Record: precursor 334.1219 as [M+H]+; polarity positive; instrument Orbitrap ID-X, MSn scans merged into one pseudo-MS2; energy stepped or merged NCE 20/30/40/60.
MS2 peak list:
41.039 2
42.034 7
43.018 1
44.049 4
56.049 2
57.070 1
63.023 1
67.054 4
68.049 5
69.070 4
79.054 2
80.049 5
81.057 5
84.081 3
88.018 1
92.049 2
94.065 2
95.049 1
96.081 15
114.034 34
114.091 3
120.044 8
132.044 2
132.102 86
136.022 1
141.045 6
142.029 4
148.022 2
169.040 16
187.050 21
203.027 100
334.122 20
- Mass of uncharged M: 333.1147
- What's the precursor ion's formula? C16H20N3O3S+
- Key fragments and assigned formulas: 203.027 C10H7N2OS+; 132.102 C6H14NO2+; 120.044 C7H6NO+; 96.081 C6H10N+; 42.034 C2H4N+
- Which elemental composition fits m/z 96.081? C6H10N+
- If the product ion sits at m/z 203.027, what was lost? C6H13NO2
- What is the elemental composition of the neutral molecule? C16H19N3O3S
- how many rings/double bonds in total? 9
- Functional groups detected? amide; alcohol; aniline nitrogen; benzene ring; pyrrolidine; thiazole
- SMILES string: O=C(c1ncsc1Nc1ccccc1)N1CC(CO)C(CO)C1
